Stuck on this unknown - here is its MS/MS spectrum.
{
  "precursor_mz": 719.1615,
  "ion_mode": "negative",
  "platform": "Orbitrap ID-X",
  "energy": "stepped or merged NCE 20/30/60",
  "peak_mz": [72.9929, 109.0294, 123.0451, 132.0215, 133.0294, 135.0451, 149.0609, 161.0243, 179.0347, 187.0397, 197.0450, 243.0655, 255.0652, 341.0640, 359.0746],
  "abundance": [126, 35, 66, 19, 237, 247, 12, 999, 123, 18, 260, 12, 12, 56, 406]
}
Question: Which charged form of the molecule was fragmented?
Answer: [M-H]-
Question: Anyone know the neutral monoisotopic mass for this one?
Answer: 720.1690
Question: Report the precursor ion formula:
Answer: C36H31O16-
Question: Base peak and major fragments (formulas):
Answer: 197.0450 C9H9O5-, 179.0347 C9H7O4-, 161.0243 C9H5O3-, 135.0451 C8H7O2-, 133.0294 C8H5O2-, 123.0451 C7H7O2-, 109.0294 C6H5O2-, 72.9929 C2HO3-
Question: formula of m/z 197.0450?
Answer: C9H9O5-
Question: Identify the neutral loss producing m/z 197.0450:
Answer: C27H22O11
Question: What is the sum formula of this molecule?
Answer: C36H32O16
Question: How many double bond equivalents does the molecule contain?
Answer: 21
Question: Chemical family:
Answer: Lignans, neolignans and related compounds > Cyclobutane lignans
Question: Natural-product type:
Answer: Shikimates and Phenylpropanoids > Lignans
Question: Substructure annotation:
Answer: carboxylic acid, ester, phenol, benzene ring
Question: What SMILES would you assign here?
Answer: O=C(O)C(Cc1ccc(O)c(O)c1)OC(=O)C1C(C(=O)OC(Cc2ccc(O)c(O)c2)C(=O)O)C(c2ccc(O)c(O)c2)C1c1ccc(O)c(O)c1
Question: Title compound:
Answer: Sagerinic acid
